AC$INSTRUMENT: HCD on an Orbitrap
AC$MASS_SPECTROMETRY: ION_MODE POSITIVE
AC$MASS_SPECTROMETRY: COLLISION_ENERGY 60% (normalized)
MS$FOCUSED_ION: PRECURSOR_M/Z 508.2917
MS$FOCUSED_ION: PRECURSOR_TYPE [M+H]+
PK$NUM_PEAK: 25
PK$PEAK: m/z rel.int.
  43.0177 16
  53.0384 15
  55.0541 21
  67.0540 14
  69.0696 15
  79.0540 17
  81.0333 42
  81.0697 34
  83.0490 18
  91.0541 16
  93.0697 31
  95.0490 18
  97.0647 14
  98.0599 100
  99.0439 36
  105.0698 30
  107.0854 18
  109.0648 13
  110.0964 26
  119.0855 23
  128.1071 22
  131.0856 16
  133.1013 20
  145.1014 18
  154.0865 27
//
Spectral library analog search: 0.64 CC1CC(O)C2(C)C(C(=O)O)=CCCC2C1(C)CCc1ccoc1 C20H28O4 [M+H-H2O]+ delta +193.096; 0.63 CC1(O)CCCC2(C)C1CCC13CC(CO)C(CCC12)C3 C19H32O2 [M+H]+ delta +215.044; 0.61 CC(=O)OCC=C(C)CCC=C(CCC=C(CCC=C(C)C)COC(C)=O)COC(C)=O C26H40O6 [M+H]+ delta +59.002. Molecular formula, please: C27H41NO8. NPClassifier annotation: Fatty acids / Fatty amides / N-acyl amines. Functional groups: ester, amide, alcohol, epoxide. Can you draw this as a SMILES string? CC(=O)OC(C)C=CC(=O)NC1CC(C)C(CC=C(C)C=CC2OC(C)(O)CC3(CO3)C2O)OC1C.
